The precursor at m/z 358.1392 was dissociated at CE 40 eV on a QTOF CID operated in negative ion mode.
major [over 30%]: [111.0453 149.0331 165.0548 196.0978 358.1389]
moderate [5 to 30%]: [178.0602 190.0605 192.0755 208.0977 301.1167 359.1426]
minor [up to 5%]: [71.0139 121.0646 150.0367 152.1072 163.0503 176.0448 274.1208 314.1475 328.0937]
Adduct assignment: [M-H]-
Which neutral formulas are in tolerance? C11H18FN9O4 (-0.3 ppm), C16H20F3N3O3 (+2.2 ppm), C12H27Cl2N5O3 (-7.3 ppm); 71 CHNOPSFCl formulas within 10 ppm
Molecular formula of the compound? C16H20F3N3O3
What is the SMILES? N(C)(Cc1cn(C)nc1C(F)(F)F)C(=O)C1CC2(CC(C(=O)O)C2)C1
Substance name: 6-[methyl({[1-methyl-3-(trifluoromethyl)-1H-pyrazol-4-yl]methyl})carbamoyl]spiro[3.3]heptane-2-carboxylic acid
